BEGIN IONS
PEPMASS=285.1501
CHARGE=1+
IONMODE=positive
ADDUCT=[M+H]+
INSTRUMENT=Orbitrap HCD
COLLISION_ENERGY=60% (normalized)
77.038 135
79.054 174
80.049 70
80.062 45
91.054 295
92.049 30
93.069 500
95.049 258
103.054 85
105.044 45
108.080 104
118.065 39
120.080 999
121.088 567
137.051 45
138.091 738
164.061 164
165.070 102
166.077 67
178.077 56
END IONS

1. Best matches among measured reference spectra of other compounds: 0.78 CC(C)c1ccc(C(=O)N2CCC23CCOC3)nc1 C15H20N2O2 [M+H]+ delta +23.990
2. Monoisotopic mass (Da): 284.1437
3. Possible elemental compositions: C8H21FN6O2S (-0.9 ppm), C9H25N4O2PS (-2.7 ppm), C16H17FN4 (-3.2 ppm); 11 CHNOPSFCl formulas within 5 ppm
4. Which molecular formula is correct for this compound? C16H17FN4
5. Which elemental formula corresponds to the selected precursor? C16H18FN4+
6. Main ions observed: 178.077 C9H9FN3+, 166.077 C8H9FN3+, 164.061 C8H7FN3+, 120.080 C8H10N+, 108.080 C7H10N+, 103.054 C8H7+, 91.054 C7H7+, 77.038 C6H5+
7. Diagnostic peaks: 77.038 = phenyl
8. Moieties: benzene ring; pyridine; imidazole; aryl fluoride
9. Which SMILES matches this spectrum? Cc1ccc(CNc2nc3ccc(F)cc3n2C)nc1C
10. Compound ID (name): N-[(5,6-dimethylpyridin-2-yl)methyl]-6-fluoro-1-methyl-1H-1,3-benzodiazol-2-amine
